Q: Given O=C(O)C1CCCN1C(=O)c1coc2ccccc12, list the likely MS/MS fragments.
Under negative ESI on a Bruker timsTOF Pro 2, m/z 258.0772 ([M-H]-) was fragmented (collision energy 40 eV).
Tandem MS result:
major, over 30%: 186.0921 [C12H12NO-] | moderate, 5 to 30%: 93.0340 / 106.0420 / 107.0499 / 117.0355 [C8H5O-] / 133.0288 / 133.0667 / 143.0499 / 144.0456 [C9H6NO-] / 158.0613 [C10H8NO-] / 158.0748 / 159.0817 / 166.0647 [C12H8N-] / 184.0760 [C12H10NO-] / 186.0559 [C11H8NO2-] | minor, up to 5%: 108.0452 [C6H6NO-] / 118.0300 / 130.0418 / 131.0510 / 214.0858 [C13H12NO2-]
Ion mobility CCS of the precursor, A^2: 160.2
